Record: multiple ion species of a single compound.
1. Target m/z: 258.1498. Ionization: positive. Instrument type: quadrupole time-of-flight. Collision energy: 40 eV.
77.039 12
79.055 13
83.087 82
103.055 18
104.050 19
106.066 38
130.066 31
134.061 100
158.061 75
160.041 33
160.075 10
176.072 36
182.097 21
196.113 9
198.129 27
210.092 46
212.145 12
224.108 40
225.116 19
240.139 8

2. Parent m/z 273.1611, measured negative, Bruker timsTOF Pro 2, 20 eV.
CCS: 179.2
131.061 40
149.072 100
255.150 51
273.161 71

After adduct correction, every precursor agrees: 274.1691 from 258.1498 as [M+H-NH3]+; 274.1684 from 273.1611 as [M-H]-.
Q: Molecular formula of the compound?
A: C16H22N2O2
Q: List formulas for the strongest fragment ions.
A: from the [M+H-NH3]+ precursor, 224.108 C15H14NO+, 210.092 C14H12NO+, 158.061 C10H8NO+, 134.061 C8H8NO+, 83.087 C6H11+
Q: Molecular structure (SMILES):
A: Cc1cccc(NC(=O)CC(C)(C)C2CC2)c1C(N)=O
